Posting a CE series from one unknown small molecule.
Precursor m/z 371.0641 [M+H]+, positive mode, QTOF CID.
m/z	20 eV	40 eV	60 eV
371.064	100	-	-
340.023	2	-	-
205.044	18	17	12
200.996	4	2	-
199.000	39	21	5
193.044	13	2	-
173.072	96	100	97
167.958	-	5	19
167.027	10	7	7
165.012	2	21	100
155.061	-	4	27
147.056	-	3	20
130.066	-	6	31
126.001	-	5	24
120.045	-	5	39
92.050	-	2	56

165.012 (C7H5N2OS+) becomes the base peak at high energy, while 371.064 (C17H15N4O2S2+) holds that role at low energy.
fragments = 205.044 C10H9N2OS+, 199.000 C7H7N2OS2+, 193.044 C9H9N2OS+, 173.072 C10H9N2O+, 167.958 C6H2NOS2+, 167.027 C7H7N2OS+, 165.012 C7H5N2OS+, 155.061 C10H7N2+
formula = C17H14N4O2S2
name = 2-[1-({3-methyl-4-oxo-3H,4H-thieno[3,2-d]pyrimidin-2-yl}sulfanyl)ethyl]-3,4-dihydroquinazolin-4-one
smiles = CC(Sc1nc2ccsc2c(=O)n1C)c1nc2ccccc2c(=O)[nH]1
